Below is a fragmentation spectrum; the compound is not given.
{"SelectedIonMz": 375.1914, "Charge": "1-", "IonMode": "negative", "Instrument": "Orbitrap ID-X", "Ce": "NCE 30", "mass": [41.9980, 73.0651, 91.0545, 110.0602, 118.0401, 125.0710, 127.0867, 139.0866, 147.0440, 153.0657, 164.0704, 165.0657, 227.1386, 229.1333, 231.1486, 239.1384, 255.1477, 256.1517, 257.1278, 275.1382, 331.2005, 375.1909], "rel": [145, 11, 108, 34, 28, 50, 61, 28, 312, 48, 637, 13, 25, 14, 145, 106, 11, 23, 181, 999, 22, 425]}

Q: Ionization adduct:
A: [M-H]-
Q: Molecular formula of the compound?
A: C20H28N2O5
Q: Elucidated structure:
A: CC(C)(C)OC(=O)N1CCC(C(=O)NC(Cc2ccccc2)C(=O)O)CC1
